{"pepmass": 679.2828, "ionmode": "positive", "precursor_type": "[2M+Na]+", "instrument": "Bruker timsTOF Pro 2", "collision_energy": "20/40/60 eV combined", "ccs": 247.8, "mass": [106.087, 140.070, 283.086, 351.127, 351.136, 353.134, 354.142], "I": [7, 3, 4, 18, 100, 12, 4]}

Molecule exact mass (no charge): 328.1457. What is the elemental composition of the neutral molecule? C15H24N2O4S. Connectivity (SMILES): CCCS(=O)(=O)NC1CCN(C(=O)c2ccoc2CC)CC1.
